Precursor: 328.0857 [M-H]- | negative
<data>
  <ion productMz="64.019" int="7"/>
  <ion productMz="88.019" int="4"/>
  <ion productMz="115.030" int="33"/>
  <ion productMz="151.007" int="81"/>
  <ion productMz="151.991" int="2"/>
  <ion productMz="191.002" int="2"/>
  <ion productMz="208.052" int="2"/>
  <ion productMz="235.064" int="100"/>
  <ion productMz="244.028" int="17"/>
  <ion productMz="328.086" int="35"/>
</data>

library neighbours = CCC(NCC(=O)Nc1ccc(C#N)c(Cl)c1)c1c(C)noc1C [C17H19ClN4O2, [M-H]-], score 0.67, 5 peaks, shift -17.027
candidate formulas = C16H16N3O3P (+0.1 ppm), C17H16ClN3O2 (-0.4 ppm), C13H14F3N5S (+2.4 ppm); 27 CHNOPSFCl formulas within 5 ppm
formula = C17H16ClN3O2
fragments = 244.028 C12H7ClN3O-, 88.019 C6H2N-, 64.019 C4H2N-
groups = amide, benzene ring, pyridine, aryl chloride
smiles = CCCCC(=O)Nc1ccc(-c2nc3ncccc3o2)c(Cl)c1
instrument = Orbitrap ID-X, MSn scans merged into one pseudo-MS2
collision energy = merged NCE 20/40/45/60
